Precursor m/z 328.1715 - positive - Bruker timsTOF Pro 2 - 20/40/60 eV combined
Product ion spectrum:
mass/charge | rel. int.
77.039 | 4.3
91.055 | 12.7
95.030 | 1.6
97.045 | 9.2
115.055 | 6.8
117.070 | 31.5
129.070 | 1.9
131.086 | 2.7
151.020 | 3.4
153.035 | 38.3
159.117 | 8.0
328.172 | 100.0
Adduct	[M+H]+
Neutral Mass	327.1635
Precursor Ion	C20H23FNO2+
Formula	C20H22FNO2
Smiles	CC1(C)CC(c2ccccc2)CN1Cc1ccc(F)cc1C(=O)O
